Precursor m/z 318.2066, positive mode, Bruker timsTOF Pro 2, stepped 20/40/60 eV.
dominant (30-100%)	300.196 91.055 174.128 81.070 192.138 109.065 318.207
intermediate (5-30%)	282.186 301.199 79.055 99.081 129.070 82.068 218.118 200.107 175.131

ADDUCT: [M+H]+
FORMULA: C19H27NO3
SMILES: O=C(N1CCCC(CO)(c2ccccc2)C1)C1(O)CCCCC1
NAME: 1-[3-(hydroxymethyl)-3-phenylpiperidine-1-carbonyl]cyclohexan-1-ol
